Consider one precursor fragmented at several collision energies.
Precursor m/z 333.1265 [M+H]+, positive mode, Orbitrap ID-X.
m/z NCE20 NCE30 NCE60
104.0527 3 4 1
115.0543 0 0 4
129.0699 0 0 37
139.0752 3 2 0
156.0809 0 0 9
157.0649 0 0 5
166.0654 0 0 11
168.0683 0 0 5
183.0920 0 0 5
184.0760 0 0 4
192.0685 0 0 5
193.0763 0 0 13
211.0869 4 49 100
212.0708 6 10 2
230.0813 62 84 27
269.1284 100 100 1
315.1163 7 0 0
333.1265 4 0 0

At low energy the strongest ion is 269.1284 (C16H17N2O2+), but at high energy 211.0869 (C13H11N2O+) outgrows it.
FRAGMENTS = 269.1284 C16H17N2O2+; 212.0708 C13H10NO2+; 211.0869 C13H11N2O+; 193.0763 C13H9N2+; 166.0654 C12H8N+
FORMULA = C17H20N2O3S
SMILES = Cc1[nH]c(=O)c(C(=O)NC(C)C[S+](C)[O-])cc1-c1ccccc1
NAME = N-(1-methanesulfinylpropan-2-yl)-6-methyl-2-oxo-5-phenyl-1,2-dihydropyridine-3-carboxamide
